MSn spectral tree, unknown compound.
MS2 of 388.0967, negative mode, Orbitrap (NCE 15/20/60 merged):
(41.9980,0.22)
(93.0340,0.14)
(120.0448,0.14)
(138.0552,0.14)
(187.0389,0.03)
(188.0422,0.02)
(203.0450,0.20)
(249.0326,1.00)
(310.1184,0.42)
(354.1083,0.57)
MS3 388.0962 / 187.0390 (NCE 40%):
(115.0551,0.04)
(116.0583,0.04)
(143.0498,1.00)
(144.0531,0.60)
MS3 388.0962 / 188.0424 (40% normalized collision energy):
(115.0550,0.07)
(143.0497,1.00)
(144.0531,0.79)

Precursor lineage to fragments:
C18H18N3O5S-, minus C8H10NO5 gives C10H8N2S-
adduct	[M-H]-
formula	C18H19N3O5S
smiles	CC=CC1=C(C(=O)O)N2C(=O)C(NC(=O)C(N)c3ccc(O)cc3)C2SC1
name	Cefprozil
